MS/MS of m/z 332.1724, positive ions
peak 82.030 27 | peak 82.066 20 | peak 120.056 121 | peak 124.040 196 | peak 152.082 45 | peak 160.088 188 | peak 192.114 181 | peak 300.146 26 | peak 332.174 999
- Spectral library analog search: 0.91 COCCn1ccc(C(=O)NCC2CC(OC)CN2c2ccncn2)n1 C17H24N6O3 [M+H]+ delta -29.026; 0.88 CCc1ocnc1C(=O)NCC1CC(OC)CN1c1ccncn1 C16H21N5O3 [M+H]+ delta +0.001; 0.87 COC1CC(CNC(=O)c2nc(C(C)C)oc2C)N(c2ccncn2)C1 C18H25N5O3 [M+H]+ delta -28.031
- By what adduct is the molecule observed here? [M+H]+
- Chemical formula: C16H21N5O3
- In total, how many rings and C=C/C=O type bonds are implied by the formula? 9
- Compound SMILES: COC1CC(CNC(=O)c2nc(C)oc2C)N(c2ccncn2)C1
- Instrument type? Bruker timsTOF Pro 2
- Which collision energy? 20/40/60 eV combined
- CCS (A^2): 179.3
